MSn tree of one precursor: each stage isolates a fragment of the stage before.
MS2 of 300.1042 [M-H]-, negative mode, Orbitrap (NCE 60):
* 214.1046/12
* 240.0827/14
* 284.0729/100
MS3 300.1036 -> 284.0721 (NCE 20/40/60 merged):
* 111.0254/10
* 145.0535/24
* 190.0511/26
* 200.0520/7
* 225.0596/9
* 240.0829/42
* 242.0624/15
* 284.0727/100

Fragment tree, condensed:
C17H15FNO3- -(CH4)-> C16H11FNO3-
1. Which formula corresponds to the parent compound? C17H16FNO3
2. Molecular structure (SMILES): CC1(C)CC(=O)c2c(O)cc(=O)n(-c3ccc(F)cc3)c2C1
